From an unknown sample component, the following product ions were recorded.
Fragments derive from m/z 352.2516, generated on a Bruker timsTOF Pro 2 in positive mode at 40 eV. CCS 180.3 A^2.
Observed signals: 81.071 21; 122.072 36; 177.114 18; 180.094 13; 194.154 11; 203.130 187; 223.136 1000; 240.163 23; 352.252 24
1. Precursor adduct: [M+H]+
2. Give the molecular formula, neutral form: C18H30FN5O
3. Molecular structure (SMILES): C1C(F)CN(c2ccnc(N(C)C)n2)C1CNC1CCC(OC)CC1
